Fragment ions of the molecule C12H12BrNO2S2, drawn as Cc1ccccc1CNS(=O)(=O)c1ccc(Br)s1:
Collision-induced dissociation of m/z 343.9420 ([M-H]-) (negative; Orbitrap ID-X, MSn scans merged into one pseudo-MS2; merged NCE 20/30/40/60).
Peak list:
**DOMINANT (30-100%)** 80.9802 / 264.0156
**INTERMEDIATE (5-30%)** 77.9655 / 78.9184 / 94.9835 / 159.9529 / 239.8788 / 343.9426
**MINOR (0-5%)** 64.9699 / 79.9725 / 200.0537
